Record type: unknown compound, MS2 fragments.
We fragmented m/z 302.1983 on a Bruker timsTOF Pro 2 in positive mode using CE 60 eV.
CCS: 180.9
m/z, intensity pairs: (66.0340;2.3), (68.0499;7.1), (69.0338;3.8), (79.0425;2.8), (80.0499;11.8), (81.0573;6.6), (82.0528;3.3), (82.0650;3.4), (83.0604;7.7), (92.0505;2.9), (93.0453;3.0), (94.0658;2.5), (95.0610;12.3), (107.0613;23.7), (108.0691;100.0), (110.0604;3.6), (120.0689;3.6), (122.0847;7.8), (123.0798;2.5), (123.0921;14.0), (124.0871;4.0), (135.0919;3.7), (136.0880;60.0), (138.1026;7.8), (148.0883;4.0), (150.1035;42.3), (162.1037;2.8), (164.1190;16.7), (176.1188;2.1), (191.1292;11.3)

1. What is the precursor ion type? [M+H]+
2. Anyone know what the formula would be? C16H23N5O
3. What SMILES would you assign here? Cc1cc(N2CCN(Cc3c(C)noc3C)CC2)nc(C)n1
4. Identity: 4-{4-[(3,5-dimethyl-1,2-oxazol-4-yl)methyl]piperazin-1-yl}-2,6-dimethylpyrimidine
